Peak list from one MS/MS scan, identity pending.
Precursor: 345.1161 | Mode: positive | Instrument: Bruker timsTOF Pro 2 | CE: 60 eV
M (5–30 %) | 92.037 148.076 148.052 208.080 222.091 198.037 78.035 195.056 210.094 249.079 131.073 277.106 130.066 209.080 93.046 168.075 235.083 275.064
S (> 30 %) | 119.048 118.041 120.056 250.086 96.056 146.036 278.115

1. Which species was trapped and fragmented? [M+H]+
2. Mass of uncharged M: 344.1085
3. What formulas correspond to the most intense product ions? 278.115 C16H14N4O+, 148.076 C9H10NO+, 119.048 C8H7O+
4. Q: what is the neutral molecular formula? C17H14F2N4O2
5. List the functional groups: amide; benzene ring; pyridine
6. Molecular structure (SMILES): O=C(c1ccc2nncn2c1)N1CCCc2cc(OC(F)F)ccc21
